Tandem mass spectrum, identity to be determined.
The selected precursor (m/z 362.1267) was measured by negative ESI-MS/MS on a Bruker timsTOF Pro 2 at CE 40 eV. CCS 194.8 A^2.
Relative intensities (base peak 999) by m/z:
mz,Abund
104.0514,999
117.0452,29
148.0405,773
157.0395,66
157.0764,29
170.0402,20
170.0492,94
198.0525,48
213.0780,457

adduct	[M-H]-
neutral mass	363.1331
precursor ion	C19H16N5O3-
fragments	213.0780 C11H9N4O-; 157.0395 C9H5N2O-; 148.0405 C8H6NO2-; 104.0514 C7H6N-
formula	C19H17N5O3
rdbe	14
groups	amide; benzene ring
smiles	Cc1nnc(-c2cccc(NC(=O)c3cccc4c3oc(=O)n4C)c2)n1C
